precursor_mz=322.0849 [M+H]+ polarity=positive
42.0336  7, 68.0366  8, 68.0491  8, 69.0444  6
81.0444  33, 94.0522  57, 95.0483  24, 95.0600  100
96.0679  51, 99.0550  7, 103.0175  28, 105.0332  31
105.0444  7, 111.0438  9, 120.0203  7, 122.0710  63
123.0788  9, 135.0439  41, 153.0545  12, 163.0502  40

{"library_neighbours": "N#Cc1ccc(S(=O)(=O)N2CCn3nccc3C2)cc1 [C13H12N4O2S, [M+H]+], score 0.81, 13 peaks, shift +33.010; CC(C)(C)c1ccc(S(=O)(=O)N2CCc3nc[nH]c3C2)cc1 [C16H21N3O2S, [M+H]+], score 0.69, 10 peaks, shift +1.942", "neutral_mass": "321.0783", "formula": "C14H15N3O4S", "precursor_ion": "C14H16N3O4S+", "diagnostic_ions": "105.0332 = benzoyl", "smiles": "COC(=O)c1ccc(S(=O)(=O)N2CCn3nccc3C2)cc1", "instrument": "Orbitrap ID-X", "collision_energy": "60% (normalized)"}
